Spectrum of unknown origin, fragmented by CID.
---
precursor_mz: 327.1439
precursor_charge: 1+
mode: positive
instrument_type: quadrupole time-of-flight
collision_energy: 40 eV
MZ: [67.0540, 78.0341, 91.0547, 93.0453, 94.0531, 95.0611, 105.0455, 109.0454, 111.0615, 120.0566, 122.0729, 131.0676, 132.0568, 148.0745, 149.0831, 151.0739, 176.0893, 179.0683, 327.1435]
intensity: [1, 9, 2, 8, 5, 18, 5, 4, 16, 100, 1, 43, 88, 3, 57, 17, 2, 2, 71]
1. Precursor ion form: [M+H]+
2. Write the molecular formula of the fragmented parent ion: C15H18F3N4O+
3. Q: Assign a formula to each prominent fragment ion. 151.0739 C7H10F3+; 131.0676 C7H9F2+; 78.0341 C5H4N+
4. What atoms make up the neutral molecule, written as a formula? C15H17F3N4O
5. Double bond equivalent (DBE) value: 8
6. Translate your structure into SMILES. n12ccccc1nnc2CNC(=O)C1CCCCC1C(F)(F)F
